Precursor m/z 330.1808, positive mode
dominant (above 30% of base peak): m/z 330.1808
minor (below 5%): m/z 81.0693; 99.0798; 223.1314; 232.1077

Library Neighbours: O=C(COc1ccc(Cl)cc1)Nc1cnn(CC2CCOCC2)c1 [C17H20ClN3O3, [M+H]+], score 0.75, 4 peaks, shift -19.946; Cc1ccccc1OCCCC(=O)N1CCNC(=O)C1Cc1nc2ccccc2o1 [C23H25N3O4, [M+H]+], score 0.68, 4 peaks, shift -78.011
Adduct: [M+H]+
Formula: C18H23N3O3
Rdbe: 9
Smiles: c1nn(CC2CCCCO2)cc1NC(=O)COc1ccccc1C
Instrument: Orbitrap ID-X
Collision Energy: 20% (normalized)
